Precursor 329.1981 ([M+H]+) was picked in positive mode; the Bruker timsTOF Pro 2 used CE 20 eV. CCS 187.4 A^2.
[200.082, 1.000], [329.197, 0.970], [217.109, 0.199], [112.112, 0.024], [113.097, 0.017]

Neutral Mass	328.1899
Formula	C18H24N4O2
Groups	amide, benzene ring
Smiles	CCc1nc(-c2ccc(C(=O)NCC3(C)CCCCO3)cc2)n[nH]1
